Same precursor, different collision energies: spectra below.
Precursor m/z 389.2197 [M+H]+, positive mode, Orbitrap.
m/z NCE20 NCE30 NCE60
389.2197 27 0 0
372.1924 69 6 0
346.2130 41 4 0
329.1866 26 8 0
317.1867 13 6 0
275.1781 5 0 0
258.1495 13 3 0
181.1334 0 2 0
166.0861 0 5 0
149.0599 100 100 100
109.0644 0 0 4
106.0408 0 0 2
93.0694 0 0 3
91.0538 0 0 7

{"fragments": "372.1924 C20H26N3O4+, 346.2130 C19H28N3O3+, 329.1866 C19H25N2O3+, 317.1867 C18H25N2O3+, 258.1495 C16H20NO2+, 149.0599 C9H9O2+", "formula": "C20H28N4O4", "name": "3-(carbamoylamino)-N-[1-(2-methoxy-4-methylbenzoyl)-octahydrocyclopenta[b]pyrrol-3a-yl]propanamide", "smiles": "C(CC(=O)NC12CCCC1N(C(=O)c1ccc(C)cc1OC)CC2)NC(N)=O"}
